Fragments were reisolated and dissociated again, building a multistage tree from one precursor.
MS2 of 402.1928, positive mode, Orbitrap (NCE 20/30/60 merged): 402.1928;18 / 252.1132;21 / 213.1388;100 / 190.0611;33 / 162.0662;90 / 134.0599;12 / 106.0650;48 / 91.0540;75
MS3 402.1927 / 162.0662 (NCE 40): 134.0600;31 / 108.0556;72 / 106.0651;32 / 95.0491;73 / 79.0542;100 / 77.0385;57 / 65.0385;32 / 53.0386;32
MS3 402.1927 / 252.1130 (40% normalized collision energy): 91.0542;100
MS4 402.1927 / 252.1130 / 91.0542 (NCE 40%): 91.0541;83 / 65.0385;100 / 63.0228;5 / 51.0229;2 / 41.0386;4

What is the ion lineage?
C23H24N5O2+, minus C15H16N2O gives C8H8N3O+
State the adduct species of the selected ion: [M+H]+. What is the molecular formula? C23H23N5O2. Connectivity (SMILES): Cc1nc2cc[nH]n2c(=O)c1CC(=O)N(Cc1ccccc1)C(C)c1ccccn1.
